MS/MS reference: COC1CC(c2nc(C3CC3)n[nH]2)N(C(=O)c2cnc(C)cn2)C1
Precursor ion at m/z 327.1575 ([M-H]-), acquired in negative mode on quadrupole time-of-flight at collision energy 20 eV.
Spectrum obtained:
strong (>30%): 327.157 295.131
medium (5-30%): 136.052 146.073 190.098 148.052
weak (<5%): 118.040
Collision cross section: 178.8
